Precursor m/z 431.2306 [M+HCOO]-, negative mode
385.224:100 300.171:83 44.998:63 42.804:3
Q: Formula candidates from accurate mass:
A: C14H30N10OS (-0.2 ppm), C13H32ClFN8O2 (+0.8 ppm), C21H30N4O3 (+1.6 ppm); 27 CHNOPSFCl formulas within 5 ppm
Q: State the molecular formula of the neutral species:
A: C21H30N4O3
Q: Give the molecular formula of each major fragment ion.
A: 385.224 C21H29N4O3-; 300.171 C17H22N3O2-
Q: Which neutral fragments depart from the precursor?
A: CH2O2 (formic acid from the adduct) to 385.224
Q: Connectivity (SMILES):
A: CN(CC1CCN(C(=O)Nc2ccccc2)CC1)C(=O)CCN1CCCC1=O
Q: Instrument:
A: Orbitrap ID-X
Q: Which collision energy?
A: 20% (normalized)
